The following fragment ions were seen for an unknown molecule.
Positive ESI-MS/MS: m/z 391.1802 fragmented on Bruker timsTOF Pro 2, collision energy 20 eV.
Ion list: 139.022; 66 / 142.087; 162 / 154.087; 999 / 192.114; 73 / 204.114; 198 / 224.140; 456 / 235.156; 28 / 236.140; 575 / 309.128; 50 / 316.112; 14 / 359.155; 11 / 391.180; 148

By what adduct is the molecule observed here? [M+H]+. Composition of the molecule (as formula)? C19H26N4O3S. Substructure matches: amide, lactam, methoxy, thiophene, pyrazole. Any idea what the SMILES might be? COCCN1C(=O)CC(CNC(=O)c2csc(C)c2C)C1c1cnn(C)c1.
